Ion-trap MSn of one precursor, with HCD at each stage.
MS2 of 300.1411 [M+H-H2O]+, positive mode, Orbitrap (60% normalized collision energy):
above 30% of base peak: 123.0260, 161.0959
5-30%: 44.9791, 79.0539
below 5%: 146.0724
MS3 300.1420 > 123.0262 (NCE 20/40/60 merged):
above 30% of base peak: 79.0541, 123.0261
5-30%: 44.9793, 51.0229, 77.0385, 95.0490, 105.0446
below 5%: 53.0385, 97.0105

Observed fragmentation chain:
C18H22NOS+ -(C11H15NO)-> C7H7S+
Q: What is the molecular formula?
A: C18H23NO2S
Q: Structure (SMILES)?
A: CC(C)(C)c1ccc(C(=O)NCCC(O)c2cccs2)cc1
